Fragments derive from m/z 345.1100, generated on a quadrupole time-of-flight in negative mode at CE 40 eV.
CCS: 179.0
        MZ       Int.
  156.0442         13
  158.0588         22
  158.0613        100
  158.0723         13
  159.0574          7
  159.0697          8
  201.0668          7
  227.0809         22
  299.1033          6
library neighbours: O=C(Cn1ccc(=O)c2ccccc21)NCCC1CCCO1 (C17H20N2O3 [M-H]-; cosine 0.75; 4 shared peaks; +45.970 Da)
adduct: [M+HCOO]-
neutral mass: 300.1110
formula: C16H16N2O4
rdbe: 10
smiles: Cc1c(C(=O)NC2CC(C(=O)O)C2)[nH]c(=O)c2ccccc12
